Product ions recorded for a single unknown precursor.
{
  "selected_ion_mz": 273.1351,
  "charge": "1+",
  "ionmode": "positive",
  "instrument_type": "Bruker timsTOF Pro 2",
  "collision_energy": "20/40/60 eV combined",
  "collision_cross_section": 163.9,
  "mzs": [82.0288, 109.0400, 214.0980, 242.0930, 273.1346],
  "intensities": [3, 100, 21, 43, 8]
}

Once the [M+H]+ adduct is accounted for, M = 273.1351 - 1.0073 = 272.1278 Da.
Of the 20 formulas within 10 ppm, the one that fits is C14H16N4O2 (+1.8 ppm, RDBE 9).
Fragment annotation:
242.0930 C13H12N3O2+, loss of methylamine (CH5N)
214.0980 C12H12N3O+, loss of C2H5NO
109.0400 C5H5N2O+, loss of C9H12N2O
These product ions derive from CNC(=O)Cc1ccc(NC(=O)c2cnn(C)c2)cc1, molecular formula C14H16N4O2.
